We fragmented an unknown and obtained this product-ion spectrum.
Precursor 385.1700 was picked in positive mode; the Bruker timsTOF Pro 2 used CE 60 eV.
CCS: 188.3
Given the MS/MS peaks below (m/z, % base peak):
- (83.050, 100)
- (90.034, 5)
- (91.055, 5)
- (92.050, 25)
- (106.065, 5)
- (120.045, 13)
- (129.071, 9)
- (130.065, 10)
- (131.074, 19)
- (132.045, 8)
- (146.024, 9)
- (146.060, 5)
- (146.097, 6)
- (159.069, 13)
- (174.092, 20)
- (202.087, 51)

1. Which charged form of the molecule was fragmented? [M+H]+
2. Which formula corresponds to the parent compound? C20H24N4O2S
3. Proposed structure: CC1CC1C(=O)Nc1cccc(C(=O)Nc2ncc(C3CCNCC3)s2)c1
4. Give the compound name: 3-(2-methylcyclopropaneamido)-N-[5-(piperidin-4-yl)-1,3-thiazol-2-yl]benzamide
